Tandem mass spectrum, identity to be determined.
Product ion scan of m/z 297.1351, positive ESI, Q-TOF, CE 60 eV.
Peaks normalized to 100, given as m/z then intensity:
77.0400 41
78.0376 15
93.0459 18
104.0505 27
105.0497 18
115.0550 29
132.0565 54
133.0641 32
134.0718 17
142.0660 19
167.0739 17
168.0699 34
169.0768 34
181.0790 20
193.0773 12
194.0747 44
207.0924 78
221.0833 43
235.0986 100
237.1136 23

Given [M+H]+, one obtains M = 297.1351 - 1.0073 = 296.1278 Da.
Tolerance 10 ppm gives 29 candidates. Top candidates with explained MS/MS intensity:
C16H16N4O2 +1.7 ppm, 95%
C13H17FN4O3 -2.2 ppm, 77%
C8H20N6O4S +3.9 ppm, 68%
C9H13FN10O +6.9 ppm, 95%
C13H20N4O2S -9.7 ppm, 66%
Parsimony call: C16H16N4O2 (+1.7 ppm, RDBE 11) beats C9H13FN10O, which covers the fragments equally but needs more heteroatom kinds.
MS2 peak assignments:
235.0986 C14H11N4+, loss of C2H6O2
221.0833 C13H9N4+, loss of C3H8O2
133.0641 C9H9O+, loss of C7H8N4O
132.0565 C7H6N3+, loss of C9H11NO2
115.0550 C9H7+, loss of C7H10N4O2
104.0505 C7H6N+, loss of C9H11N3O2
77.0400 C6H5+, loss of C10H12N4O2; phenyl
Identified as (2R)-2-methoxy-N-{3-methyl-1H-pyrazolo[3,4-b]pyridin-5-yl}-2-phenylacetamide (C16H16N4O2); SMILES: COC(C(=O)Nc1cnc2[nH]nc(C)c2c1)c1ccccc1
